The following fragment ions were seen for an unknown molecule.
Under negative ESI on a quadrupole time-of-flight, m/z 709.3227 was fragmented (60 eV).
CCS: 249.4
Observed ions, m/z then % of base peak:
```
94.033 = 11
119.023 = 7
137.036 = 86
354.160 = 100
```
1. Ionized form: [2M-H]-
2. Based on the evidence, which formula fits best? C18H21N5O3
3. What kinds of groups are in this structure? amide; pyridine; piperazine
4. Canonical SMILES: O=C(NCCC(=O)N1CCN(c2ccccn2)CC1)c1ccc(O)nc1
